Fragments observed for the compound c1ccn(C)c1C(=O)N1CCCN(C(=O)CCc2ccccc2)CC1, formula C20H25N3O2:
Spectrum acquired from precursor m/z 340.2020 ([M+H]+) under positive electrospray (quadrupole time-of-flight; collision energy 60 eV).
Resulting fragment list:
low abundance [0-5%] | 91.0554; 99.0562
less abundant [5-30%] | 80.0503; 105.0706
abundant [30-100%] | 108.0450
Collision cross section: 175.0
